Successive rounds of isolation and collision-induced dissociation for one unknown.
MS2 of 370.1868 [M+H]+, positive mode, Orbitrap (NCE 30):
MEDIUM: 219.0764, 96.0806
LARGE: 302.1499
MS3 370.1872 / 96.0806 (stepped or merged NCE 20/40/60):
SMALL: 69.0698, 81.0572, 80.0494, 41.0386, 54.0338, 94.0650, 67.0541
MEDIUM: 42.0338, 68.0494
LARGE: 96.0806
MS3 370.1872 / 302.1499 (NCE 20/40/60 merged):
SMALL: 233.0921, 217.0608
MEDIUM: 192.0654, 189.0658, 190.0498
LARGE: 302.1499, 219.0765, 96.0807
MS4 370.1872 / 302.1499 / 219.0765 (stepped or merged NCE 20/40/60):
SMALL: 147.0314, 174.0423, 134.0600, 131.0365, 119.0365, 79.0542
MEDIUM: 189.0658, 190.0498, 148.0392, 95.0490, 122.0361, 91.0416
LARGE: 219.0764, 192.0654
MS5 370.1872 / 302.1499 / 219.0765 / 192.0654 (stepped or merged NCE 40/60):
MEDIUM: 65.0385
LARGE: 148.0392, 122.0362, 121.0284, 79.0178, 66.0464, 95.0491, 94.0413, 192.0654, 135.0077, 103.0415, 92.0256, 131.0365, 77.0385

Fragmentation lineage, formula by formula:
C19H24N5O3+, minus C13H14N4O3 gives C6H10N+
C19H24N5O3+, minus C3H4N2 gives C16H20N3O3+, minus C5H9N gives C11H11N2O3+, minus CHN gives C10H10NO3+
1. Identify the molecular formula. C19H23N5O3
2. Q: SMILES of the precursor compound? COc1cc2nc(CN3CCCC(n4ccnc4)C3)[nH]c(=O)c2cc1OC
